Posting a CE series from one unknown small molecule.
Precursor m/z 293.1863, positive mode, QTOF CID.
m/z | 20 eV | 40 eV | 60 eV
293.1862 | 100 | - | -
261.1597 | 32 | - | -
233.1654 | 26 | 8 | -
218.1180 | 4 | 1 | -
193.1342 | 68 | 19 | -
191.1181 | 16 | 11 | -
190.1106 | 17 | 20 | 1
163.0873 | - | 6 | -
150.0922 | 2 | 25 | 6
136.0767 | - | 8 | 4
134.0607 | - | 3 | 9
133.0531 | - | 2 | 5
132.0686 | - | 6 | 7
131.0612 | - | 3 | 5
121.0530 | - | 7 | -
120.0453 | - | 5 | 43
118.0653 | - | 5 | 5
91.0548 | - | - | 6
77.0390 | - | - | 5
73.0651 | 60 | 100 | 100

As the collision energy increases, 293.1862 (C16H25N2O3+) gives way to 73.0651 (C4H9O+) as the dominant ion.
1. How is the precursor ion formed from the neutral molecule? [M+H]+
2. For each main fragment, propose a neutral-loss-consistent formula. 261.1597 C15H21N2O2+; 233.1654 C14H21N2O+; 193.1342 C11H17N2O+; 191.1181 C11H15N2O+; 190.1106 C11H14N2O+; 150.0922 C9H12NO+; 120.0453 C7H6NO+; 73.0651 C4H9O+
3. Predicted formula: C16H24N2O3
4. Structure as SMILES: COc1ccccc1N1CCN(C(=O)C(C)(C)OC)CC1
5. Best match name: 2-methoxy-1-[4-(2-methoxyphenyl)piperazin-1-yl]-2-methylpropan-1-one
